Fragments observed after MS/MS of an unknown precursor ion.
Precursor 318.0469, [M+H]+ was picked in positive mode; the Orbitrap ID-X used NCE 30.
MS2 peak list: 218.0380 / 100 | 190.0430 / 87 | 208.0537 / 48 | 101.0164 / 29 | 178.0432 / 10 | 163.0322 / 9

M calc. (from [M+H]+): 318.0469 - 1.0073 = 317.0396 Da
For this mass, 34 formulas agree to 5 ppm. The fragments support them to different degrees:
C10H9F2N5O3S +0.7 ppm, 100%
C7H14Cl2FN7S +1.2 ppm, 100%
C13H11N5OS2 -2.8 ppm, 100%
Tied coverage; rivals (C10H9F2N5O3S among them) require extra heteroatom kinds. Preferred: C13H11N5OS2, -2.8 ppm, RDBE 11.
Observed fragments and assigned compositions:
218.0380 C10H8N3OS+, loss of C3H4N2S
190.0430 C9H8N3S+, loss of C4H4N2OS
178.0432 C8H8N3S+, loss of C5H4N2OS
101.0164 C3H5N2S+, loss of C10H7N3OS
Putative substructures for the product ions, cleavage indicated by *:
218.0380 *C(=O)CSc1ncn(-c2ccccc2)n1
190.0430 *CSc1ncn(-c2ccccc2)n1
178.0432 *Sc1ncn(-c2ccccc2)n1
101.0164 *Nc1nccs1
Output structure O=C(CSc1ncn(-c2ccccc2)n1)Nc1nccs1, formula C13H11N5OS2.
